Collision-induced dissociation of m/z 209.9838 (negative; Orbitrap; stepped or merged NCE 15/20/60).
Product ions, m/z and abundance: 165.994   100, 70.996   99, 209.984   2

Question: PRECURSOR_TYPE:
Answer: [M-H]-
Question: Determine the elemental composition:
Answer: C6H4F3NO2S
Question: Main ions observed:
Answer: 165.994 C5H3F3NS-
Question: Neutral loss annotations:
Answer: CO2 (carbon dioxide) to 165.994
Question: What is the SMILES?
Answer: c1(C)nc(C(F)(F)F)sc1C(=O)O
